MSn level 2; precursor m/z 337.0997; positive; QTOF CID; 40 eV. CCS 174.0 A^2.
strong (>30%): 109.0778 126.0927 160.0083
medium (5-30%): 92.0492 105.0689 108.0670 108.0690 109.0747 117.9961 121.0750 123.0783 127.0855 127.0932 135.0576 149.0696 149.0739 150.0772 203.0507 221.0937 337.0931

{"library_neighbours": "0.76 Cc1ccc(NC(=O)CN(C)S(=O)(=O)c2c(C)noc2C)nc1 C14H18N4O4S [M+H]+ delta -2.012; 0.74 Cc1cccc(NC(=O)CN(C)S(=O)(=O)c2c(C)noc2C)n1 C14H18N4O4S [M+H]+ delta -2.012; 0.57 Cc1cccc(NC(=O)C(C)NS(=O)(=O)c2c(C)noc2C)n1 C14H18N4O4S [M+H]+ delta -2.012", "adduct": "[M+Na]+", "formula": "C14H19FN2O3S", "smiles": "Cc1ccc(S(=O)(=O)NC(C)CN2CCCC2=O)c(F)c1"}
